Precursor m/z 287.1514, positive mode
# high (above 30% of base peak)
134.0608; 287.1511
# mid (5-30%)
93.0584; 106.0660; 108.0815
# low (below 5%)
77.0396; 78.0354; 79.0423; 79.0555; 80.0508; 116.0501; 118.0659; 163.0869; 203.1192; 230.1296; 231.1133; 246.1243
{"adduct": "[M+H]+", "neutral_mass": "286.1430", "formula": "C15H18N4O2", "smiles": "CCc1cnccc1C(=O)N1CCC(c2nc(C)no2)C1", "instrument": "Bruker timsTOF Pro 2", "collision_energy": "stepped 20/40/60 eV", "ccs": "170.7"}
